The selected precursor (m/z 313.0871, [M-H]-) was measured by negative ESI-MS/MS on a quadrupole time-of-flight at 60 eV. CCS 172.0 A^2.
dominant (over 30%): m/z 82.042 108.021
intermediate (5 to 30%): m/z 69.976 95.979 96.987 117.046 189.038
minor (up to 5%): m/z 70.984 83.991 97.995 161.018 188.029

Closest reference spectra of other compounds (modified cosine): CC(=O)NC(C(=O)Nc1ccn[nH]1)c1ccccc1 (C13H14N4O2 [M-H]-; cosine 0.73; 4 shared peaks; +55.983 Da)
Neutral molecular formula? C14H14N6OS
Neutral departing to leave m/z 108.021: C10H11N3S
Can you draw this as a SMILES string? c1(NC(=O)Nc2cc[nH]n2)c(SC)cnn1-c1ccccc1
